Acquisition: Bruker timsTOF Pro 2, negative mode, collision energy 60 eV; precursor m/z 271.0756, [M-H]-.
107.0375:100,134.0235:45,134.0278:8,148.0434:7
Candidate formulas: C11H16N2O4S (-0.7 ppm), C19H12O2 (-3.1 ppm), C8H14F2N2O6 (+3.2 ppm), C10H21ClO4S (-7.5 ppm), C8H18Cl2N4O2 (+8.1 ppm); 39 CHNOPSFCl formulas within 10 ppm
Formula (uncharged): C11H16N2O4S
Degree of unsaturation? 5
Substructures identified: amide, methoxy, sulfonamide, benzene ring
Structural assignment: COc1cccc(NC(=O)CN(C)S(C)(=O)=O)c1
